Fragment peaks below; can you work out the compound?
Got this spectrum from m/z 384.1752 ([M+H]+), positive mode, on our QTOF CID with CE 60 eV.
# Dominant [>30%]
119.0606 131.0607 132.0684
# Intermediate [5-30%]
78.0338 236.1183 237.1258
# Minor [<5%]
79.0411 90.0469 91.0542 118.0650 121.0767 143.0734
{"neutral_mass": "383.1667", "fragments": "236.1183 C15H14N3+, 132.0684 C8H8N2+, 131.0607 C8H7N2+, 119.0606 C7H7N2+, 118.0650 C8H8N+", "formula": "C21H25N3O2S", "groups": "aniline nitrogen, benzene ring, pyridine, imidazole", "name": "3-[(cyclohexanesulfonyl)methyl]-N-({imidazo[1,2-a]pyridin-3-yl}methyl)aniline", "smiles": "c1ccc(CS(=O)(=O)C2CCCCC2)cc1NCc1cnc2ccccn12"}
